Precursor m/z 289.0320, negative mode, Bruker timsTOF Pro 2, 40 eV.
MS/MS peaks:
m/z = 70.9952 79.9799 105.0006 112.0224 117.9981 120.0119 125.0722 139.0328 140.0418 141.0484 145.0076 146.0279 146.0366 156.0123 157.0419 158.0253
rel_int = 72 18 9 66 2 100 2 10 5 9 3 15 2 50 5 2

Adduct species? [M-H]-
What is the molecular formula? C10H14N2O4S2
What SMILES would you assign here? Cc1sc(CCNS(=O)(=O)C2CC2)nc1C(=O)O
